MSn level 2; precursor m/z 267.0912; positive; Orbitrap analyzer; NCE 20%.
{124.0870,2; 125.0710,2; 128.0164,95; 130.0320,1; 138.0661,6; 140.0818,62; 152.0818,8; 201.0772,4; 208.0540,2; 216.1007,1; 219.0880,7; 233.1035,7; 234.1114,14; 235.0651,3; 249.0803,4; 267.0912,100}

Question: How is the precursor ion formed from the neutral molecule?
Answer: [M+H]+
Question: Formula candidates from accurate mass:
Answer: C9H8F2N8 (-0.3 ppm), C11H14N4O2S (+0.7 ppm), C11H11F5N2 (-1.2 ppm), C10H16ClFN2O3 (+2.2 ppm); 12 CHNOPSFCl formulas within 5 ppm
Question: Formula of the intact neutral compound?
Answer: C11H14N4O2S
Question: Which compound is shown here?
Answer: (2-{[(3-methoxy-1,2-thiazol-5-yl)methyl](methyl)amino}pyrimidin-4-yl)methanol
Question: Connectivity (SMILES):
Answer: c1(CO)ccnc(N(C)Cc2cc(OC)ns2)n1
